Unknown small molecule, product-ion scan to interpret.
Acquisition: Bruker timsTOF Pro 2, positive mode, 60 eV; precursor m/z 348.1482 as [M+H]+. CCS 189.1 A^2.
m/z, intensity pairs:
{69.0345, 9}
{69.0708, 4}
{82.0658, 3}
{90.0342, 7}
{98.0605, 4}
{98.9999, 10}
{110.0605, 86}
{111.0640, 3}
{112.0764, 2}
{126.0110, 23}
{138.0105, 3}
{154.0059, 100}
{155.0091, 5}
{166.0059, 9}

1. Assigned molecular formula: C18H22ClN3O2
2. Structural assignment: Cc1nc(CNc2ccc(C(=O)N3CCCCC3)c(Cl)c2)oc1C
